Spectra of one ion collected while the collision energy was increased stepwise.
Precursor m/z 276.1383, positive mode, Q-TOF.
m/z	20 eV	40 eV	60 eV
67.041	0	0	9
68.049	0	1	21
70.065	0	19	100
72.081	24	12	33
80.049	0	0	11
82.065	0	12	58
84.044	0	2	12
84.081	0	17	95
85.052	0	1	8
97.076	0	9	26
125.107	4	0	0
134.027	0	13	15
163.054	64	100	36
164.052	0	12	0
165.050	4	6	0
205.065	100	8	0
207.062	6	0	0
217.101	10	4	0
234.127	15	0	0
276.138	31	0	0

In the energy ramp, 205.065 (C7H13N2O3S+) starts as the base peak and 70.065 (C4H8N+) ends as it.
1. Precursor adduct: [M+H]+
2. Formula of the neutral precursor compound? C11H21N3O3S
3. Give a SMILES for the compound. C1CCCN1S(=O)(=O)N1CCCC(NC(C)=O)C1
